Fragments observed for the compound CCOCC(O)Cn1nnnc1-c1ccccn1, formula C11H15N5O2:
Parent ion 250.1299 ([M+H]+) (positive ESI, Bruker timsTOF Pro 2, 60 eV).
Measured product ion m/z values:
strong (>30%): 78.034 [C5H4N+]
medium (5-30%): 80.050 [C5H6N+] 105.045
weak (<5%): 65.040 [C5H5+] 92.050 107.060
CCS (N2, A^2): 160.8
